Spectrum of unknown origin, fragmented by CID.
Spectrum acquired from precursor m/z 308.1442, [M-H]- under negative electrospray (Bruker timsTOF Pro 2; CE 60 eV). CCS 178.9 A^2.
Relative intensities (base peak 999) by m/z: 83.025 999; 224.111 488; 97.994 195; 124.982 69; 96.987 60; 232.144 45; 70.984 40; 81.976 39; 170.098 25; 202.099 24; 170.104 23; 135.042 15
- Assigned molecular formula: C15H23N3O2S
- Substructure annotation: amide, thiazole
- SMILES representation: C1CN(C(=O)c2csc(NC(C)=O)n2)CCCC1CCC
